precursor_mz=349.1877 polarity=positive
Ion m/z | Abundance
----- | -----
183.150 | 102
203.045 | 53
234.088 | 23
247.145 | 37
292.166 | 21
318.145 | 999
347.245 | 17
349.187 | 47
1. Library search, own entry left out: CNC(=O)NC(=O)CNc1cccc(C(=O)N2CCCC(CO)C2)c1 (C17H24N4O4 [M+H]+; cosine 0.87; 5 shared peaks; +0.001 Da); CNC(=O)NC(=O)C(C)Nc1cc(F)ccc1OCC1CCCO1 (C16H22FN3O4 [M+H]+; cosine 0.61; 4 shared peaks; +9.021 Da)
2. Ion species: [M+H]+
3. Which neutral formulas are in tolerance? C17H24N4O4 (+1.9 ppm), C15H29N2O5P (-2.8 ppm), C12H25ClN8O2 (+4.4 ppm), C11H26F2N4O6 (-4.6 ppm); 39 CHNOPSFCl formulas within 10 ppm
4. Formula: C17H24N4O4
5. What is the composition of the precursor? C17H25N4O4+
6. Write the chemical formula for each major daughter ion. 318.145 C16H20N3O4+, 247.145 C14H19N2O2+, 203.045 C10H7N2O3+
7. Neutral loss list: CH5N (methylamine) to 318.145
8. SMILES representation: CNC(=O)NC(=O)CNc1cccc(C(=O)N2CCC(CO)CC2)c1
9. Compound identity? 1-[2-({3-[4-(hydroxymethyl)piperidine-1-carbonyl]phenyl}amino)acetyl]-3-methylurea
10. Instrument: Bruker timsTOF Pro 2
11. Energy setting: 20 eV
12. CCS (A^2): 182.2
